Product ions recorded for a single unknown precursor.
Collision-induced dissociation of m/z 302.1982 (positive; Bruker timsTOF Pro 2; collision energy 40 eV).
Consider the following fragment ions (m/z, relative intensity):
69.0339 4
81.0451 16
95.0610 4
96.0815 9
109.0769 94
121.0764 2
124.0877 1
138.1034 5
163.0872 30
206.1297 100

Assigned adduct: [M+H]+. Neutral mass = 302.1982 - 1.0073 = 301.1909 Da.
We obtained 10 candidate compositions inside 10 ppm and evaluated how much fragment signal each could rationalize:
C13H24FN5O2 -1.6 ppm, 100%
C16H23N5O +2.2 ppm, 100%
C14H28N3O2P -3.3 ppm, 89%
C15H28ClN3O -3.9 ppm, 51%
C13H27N5OS -9.0 ppm, 51%
Tie-break: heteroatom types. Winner C16H23N5O (+2.2 ppm, RDBE 8); runner-up C13H24FN5O2 needs more element kinds.
Key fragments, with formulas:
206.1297 C11H16N3O+, loss of C5H8N2
163.0872 C9H11N2O+, loss of C7H13N3
138.1034 C7H12N3+, loss of C9H12N2O
109.0769 C6H9N2+, loss of C10H15N3O
96.0815 C6H10N+, loss of C10H14N4O
95.0610 C5H7N2+, loss of C11H17N3O
81.0451 C4H5N2+, loss of C12H19N3O
Pieces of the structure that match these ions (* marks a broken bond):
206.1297 *CN1CCCC(c2noc(C3CC3)n2)C1
109.0769 *Cc1nccn1CC
96.0815 *CN1CCCC(*)C1
95.0610 *c1nccn1CC
Identified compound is 3-(5-cyclopropyl-1,2,4-oxadiazol-3-yl)-1-[(1-ethyl-1H-imidazol-2-yl)methyl]piperidine; C16H23N5O; C1(c2noc(C3CC3)n2)CCCN(Cc2nccn2CC)C1
Can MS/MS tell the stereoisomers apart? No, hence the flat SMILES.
